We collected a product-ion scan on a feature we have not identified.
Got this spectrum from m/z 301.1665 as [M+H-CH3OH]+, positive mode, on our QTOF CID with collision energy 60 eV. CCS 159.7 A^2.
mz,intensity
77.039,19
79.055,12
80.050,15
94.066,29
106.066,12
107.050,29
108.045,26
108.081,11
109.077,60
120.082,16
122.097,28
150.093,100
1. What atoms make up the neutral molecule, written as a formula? C17H24N4O3
2. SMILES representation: COCc1ccc(C2CCCN2C(=O)NCCc2ccnn2C)o1
